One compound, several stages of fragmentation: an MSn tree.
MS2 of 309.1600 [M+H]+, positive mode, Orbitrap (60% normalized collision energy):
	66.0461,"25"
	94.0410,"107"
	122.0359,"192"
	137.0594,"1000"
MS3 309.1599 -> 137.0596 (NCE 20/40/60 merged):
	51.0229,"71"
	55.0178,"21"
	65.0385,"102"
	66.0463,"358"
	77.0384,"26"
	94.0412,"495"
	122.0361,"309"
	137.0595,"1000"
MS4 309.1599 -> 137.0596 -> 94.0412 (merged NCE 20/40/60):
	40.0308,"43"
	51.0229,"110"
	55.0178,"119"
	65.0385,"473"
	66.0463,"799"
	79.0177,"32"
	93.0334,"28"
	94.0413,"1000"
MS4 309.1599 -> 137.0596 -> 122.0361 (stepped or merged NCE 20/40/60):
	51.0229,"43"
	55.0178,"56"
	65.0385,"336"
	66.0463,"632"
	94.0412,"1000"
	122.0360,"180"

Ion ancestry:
C19H21N2O2+ -(C11H12N2)-> C8H9O2+ -(C2H3O)-> C6H6O+
C19H21N2O2+ -(C11H12N2)-> C8H9O2+ -(CH3)-> C7H6O2+
{"formula": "C19H20N2O2", "smiles": "c1(NCc2ccc(OCC)c(OC)c2)cccc2cccnc12"}
